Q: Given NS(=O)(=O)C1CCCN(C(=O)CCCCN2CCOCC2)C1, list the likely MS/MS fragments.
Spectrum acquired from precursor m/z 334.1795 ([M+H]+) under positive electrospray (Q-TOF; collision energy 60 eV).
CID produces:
84.0812 ... 100 C5H10N+; 110.0604 ... 9 C6H8NO+; 126.0919 ... 26 C7H12NO+; 148.0429 ... 7 C5H10NO2S+; 152.1072 ... 16 C9H14NO+
165.0695 ... 10 C5H13N2O2S+; 166.1230 ... 18 C10H16NO+; 247.1109 ... 7 C10H19N2O3S+
